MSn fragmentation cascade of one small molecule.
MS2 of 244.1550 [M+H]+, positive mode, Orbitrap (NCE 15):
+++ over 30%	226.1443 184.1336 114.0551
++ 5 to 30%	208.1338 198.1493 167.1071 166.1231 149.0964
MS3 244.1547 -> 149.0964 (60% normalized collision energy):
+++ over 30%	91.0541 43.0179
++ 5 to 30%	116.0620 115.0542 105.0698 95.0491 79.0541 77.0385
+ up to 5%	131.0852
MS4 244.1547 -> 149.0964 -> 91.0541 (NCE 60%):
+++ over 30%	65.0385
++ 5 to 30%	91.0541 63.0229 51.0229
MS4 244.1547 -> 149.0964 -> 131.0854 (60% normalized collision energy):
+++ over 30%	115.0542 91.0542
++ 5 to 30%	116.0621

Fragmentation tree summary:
C12H22NO4+ -(C2H9NO3)-> C10H13O+ -(C3H6O)-> C7H7+
C12H22NO4+ -(C2H9NO3)-> C10H13O+ -(H2O)-> C10H11+
{"formula": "C12H21NO4", "class": "Lipids and lipid-like molecules > Fatty Acyls > Fatty acids and conjugates", "smiles": "C(C)(=O)NC(C)C(=O)CCCCC(C)C(=O)O"}
